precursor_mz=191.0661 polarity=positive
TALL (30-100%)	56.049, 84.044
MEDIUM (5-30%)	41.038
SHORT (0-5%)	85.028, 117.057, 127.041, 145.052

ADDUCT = [M+H]+
NEUTRAL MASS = 190.0590
FORMULA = C6H10N2O5
PRECURSOR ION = C6H11N2O5+
FRAGMENTS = 84.044 C4H6NO+; 56.049 C3H6N+; 41.038 C3H5+
SMILES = C(=O)(O)CCC(NC(N)=O)C(=O)O
NAME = Carglumic acid
REPORTED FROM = Homo sapiens, Caenorhabditis elegans
INSTRUMENT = Orbitrap ID-X
COLLISION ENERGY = NCE 60
